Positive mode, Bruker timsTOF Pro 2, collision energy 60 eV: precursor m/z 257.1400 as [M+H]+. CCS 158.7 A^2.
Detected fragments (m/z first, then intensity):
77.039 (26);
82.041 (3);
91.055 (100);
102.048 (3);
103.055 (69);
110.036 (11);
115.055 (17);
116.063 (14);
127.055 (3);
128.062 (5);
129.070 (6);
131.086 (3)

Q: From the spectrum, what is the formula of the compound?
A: C14H16N4O
Q: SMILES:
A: O=C(Nc1cn[nH]c1)NC1(c2ccccc2)CCC1
